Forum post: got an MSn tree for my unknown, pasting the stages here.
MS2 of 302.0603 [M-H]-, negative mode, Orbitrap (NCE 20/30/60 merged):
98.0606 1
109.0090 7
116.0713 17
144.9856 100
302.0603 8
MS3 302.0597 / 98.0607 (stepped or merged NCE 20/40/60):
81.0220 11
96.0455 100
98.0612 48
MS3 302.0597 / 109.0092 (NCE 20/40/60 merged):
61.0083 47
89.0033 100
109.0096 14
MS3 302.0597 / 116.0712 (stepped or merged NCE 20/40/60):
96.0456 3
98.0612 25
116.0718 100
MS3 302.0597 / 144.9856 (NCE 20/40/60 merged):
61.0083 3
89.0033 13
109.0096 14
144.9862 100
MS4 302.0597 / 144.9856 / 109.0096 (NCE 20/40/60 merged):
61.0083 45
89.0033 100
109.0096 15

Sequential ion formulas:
C13H14ClFNO4-, minus C8H6ClFO3 gives C5H8NO-
C13H14ClFNO4-, minus C7H12ClNO3 gives C6H2FO-
C13H14ClFNO4-, minus C8H4ClFO2 gives C5H10NO2-
{"formula": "C13H15ClFNO4", "smiles": "CN(CCCC(=O)O)C(=O)COc1ccc(F)cc1Cl"}
